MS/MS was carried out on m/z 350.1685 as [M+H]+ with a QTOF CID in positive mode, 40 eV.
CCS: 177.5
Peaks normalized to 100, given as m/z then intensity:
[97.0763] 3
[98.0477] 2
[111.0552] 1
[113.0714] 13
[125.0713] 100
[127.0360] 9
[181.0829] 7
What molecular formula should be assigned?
C18H21F2N3O2
Molecular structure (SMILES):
COc1nn(C)cc1CNC(=O)C1(c2cc(F)cc(F)c2)CCCC1
Molecule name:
1-(3,5-difluorophenyl)-N-[(3-methoxy-1-methyl-1H-pyrazol-4-yl)methyl]cyclopentane-1-carboxamide
